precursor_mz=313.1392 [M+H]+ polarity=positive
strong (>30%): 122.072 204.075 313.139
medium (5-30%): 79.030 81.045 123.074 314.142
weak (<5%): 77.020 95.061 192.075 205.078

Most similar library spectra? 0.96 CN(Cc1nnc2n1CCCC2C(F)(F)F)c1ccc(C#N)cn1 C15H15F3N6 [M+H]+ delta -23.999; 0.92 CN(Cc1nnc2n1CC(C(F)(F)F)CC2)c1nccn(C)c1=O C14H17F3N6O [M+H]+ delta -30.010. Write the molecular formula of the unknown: C13H15F3N6. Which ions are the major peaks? 204.075 C8H9F3N3+; 192.075 C7H9F3N3+; 122.072 C6H8N3+; 81.045 C4H5N2+; 79.030 C4H3N2+. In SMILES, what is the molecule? CN(Cc1nnc2n1CCCC2C(F)(F)F)c1cnccn1. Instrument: Bruker timsTOF Pro 2. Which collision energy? stepped 20/40/60 eV. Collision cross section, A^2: 166.1.
